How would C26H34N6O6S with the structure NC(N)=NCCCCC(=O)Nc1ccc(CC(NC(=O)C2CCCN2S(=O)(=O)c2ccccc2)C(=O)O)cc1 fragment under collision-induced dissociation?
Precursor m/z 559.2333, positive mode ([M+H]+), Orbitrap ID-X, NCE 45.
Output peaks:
MAJOR: 210.059 [C10H12NO2S+]. MODERATE: 100.075 [C5H10NO+] 120.081 [C8H10N+] 141.000 [C6H5O2S+] 142.097 [C6H12N3O+] 217.134 [C13H17N2O+] 276.183 [C14H22N5O+]. MINOR: 70.065 [C4H8N+] 99.091 [C5H11N2+] 214.134 [C13H16N3+] 216.150 [C13H18N3+] 372.139 [C19H22N3O3S+].
